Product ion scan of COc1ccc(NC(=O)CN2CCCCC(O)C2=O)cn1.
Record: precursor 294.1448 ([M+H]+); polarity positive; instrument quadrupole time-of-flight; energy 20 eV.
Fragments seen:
S (>30%) | 170.082 [C8H12NO3+],142.086 [C7H12NO2+]
M (5-30%) | 294.146 [C14H20N3O4+],114.091 [C6H12NO+]
W (<5%) | 125.071 [C6H9N2O+]
CCS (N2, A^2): 171.4
